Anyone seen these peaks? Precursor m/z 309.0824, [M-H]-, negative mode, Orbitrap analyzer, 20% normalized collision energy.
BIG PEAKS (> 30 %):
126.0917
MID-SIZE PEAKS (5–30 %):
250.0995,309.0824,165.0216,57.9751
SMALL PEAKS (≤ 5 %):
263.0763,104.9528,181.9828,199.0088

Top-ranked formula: C15H19ClN2OS
Enter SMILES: Cc1ccc(NC(=S)NC(=O)C2CCCCC2)cc1Cl
